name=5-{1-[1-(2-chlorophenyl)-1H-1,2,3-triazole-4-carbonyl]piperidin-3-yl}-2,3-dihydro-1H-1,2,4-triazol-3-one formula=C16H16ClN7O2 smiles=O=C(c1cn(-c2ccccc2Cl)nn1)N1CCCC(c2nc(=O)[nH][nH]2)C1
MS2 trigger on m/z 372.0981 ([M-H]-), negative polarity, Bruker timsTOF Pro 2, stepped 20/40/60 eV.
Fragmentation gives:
BIG PEAKS (30-100%): 167.0937 [C7H11N4O-]
MID-SIZE PEAKS (5-30%): 193.0173, 316.0866, 344.0917
SMALL PEAKS (0-5%): 165.0785 [C7H9N4O-], 273.0799, 288.0907
Ion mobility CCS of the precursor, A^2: 203.9
